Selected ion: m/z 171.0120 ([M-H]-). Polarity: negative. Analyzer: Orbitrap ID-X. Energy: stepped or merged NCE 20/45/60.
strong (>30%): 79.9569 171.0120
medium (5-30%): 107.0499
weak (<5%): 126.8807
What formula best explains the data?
C7H8O3S
Structure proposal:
c1cc(C)ccc1S(=O)(=O)O
Putative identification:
P-toluenesulfonic acid
